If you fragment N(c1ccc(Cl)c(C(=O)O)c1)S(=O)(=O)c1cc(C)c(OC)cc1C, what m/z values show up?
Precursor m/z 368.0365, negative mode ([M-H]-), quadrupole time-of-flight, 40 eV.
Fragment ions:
Mass | Relative intensity | label
135.045 | 22 | 
199.043 | 41 | C9H11O3S-
208.077 | 168 | 
209.084 | 999 | 
244.053 | 87 | 
245.060 | 70 | 
288.070 | 455 | C15H14NO3S-
309.023 | 83 | C14H12ClNO3S-
